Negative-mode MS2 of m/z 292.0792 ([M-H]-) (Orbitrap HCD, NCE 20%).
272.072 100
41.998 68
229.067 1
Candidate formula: C15H13F2NO3. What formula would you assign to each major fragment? 272.072 C15H11FNO3-, 41.998 CNO-. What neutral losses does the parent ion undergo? FH (hydrogen fluoride) to 272.072. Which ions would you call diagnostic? 41.998 = cyanate. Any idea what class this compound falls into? Benzenoids > Benzene and substituted derivatives > Diphenylethers. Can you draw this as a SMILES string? CCc1cc(O)c(Oc2ccc(C(N)=O)cc2F)cc1F.
